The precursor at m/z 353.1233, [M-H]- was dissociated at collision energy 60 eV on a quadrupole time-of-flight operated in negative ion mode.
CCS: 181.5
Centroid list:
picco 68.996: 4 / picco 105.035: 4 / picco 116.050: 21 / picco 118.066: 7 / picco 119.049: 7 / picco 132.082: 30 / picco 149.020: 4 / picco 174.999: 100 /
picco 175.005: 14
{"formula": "C16H17F3N4O2", "groups": "urea, benzene ring, morpholine, pyrazole, trifluoromethyl", "smiles": "Cn1cc(NC(=O)N2CCOC(c3ccccc3)C2)c(C(F)(F)F)n1"}
